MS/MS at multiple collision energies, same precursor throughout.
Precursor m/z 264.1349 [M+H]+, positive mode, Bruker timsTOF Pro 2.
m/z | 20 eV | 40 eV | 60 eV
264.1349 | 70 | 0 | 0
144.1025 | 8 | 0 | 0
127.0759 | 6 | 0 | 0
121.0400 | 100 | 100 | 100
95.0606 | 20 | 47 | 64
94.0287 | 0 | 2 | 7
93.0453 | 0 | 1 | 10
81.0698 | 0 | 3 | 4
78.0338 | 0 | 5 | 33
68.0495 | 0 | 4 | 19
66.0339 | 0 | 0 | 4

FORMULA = C13H17N3O3
SMILES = C(=O)(Nc1cccnc1)NC1CCC(C(=O)O)CC1
